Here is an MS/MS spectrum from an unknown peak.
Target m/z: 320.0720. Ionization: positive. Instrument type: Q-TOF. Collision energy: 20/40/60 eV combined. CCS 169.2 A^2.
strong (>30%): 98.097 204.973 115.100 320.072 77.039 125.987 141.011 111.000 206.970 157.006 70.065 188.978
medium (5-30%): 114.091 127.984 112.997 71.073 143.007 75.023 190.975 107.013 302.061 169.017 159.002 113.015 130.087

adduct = [M+H]+
formula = C13H18ClNO4S
smiles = COc1cc(S(=O)(=O)N2CC(C)OC(C)C2)ccc1Cl
name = 4-(4-chloro-3-methoxybenzenesulfonyl)-2,6-dimethylmorpholine
